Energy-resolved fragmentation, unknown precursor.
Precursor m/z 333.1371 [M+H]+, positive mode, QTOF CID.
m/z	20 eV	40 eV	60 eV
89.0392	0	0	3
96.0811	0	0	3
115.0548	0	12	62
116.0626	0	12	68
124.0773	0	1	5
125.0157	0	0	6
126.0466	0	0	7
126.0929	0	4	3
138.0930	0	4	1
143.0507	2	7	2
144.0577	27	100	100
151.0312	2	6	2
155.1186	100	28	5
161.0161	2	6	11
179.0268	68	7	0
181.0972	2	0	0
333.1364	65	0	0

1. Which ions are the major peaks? 179.0268 C10H8ClO+, 161.0161 C10H6Cl+, 155.1186 C8H15N2O+, 116.0626 C9H8+, 115.0548 C9H7+
2. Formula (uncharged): C18H21ClN2O2
3. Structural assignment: CN1CC2C(CCCN2C(=O)C2CC2c2cccc(Cl)c2)C1=O
